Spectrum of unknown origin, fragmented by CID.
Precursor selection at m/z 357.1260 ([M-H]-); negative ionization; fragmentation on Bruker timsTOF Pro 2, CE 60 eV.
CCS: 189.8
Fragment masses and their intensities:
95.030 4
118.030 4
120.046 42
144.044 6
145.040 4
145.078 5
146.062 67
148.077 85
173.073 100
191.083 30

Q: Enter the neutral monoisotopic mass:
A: 358.1329
Q: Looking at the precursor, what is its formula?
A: C19H18FN2O4-
Q: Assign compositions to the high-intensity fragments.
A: 148.077 C9H10NO-; 146.062 C9H8NO-; 120.046 C7H6NO-
Q: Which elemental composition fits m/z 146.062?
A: C9H8NO-
Q: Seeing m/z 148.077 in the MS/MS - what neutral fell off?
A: C10H8FNO3
Q: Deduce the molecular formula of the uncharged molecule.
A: C19H19FN2O4
Q: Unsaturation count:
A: 11
Q: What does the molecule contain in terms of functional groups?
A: carboxylic acid, amide, benzene ring, pyridine, aryl fluoride
Q: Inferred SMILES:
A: O=C(O)CC(NC(=O)c1cc2c([nH]c1=O)CCCC2)c1ccc(F)cc1
